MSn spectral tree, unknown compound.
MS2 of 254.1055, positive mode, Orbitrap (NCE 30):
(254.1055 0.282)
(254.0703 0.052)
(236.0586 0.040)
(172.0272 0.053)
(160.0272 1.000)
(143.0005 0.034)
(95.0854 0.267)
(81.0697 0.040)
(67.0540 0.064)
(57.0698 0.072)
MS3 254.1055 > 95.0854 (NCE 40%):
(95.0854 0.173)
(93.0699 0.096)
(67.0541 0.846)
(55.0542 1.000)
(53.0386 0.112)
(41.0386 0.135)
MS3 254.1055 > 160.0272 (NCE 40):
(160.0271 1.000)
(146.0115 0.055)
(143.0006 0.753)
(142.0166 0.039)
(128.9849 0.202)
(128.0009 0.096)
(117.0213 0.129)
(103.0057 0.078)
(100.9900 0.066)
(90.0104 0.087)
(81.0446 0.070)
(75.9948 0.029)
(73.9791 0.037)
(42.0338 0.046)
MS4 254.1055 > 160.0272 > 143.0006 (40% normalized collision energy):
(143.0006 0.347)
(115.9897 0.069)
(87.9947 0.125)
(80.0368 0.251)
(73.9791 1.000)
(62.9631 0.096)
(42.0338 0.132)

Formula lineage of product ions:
C12H17ClN3O+ -(C5H6ClN3O)-> C7H11+
C12H17ClN3O+ -(C7H10)-> C5H7ClN3O+ -(H3N)-> C5H4ClN2O+
Adduct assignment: [M+H-H2O]+
Molecular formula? C12H18ClN3O2
Write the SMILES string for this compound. COc1ncc(Cl)c(NCC2(O)CCCCC2)n1
